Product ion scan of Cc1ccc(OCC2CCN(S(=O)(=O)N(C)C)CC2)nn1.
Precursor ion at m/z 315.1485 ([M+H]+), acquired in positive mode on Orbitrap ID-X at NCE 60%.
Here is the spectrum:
42.0336 24
44.0493 167
55.0414 29
69.0695 42
82.0648 22
96.0804 55
97.0882 121
98.0960 85
108.0110 999
111.0550 32
137.0376 36
141.1383 29
205.1006 340
